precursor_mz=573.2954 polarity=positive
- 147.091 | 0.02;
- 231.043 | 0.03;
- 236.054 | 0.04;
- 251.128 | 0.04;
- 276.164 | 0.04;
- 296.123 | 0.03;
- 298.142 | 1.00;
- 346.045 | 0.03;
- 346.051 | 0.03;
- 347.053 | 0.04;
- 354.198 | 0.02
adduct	[2M+Na]+
neutral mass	275.1521
formula	C16H21NO3
fragments	298.142 C16H21NNaO3+
smiles	CCOC(=O)CCC(=O)NC1(C)Cc2ccccc2C1
instrument	Bruker timsTOF Pro 2
collision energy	20/40/60 eV combined
ccs	231.9
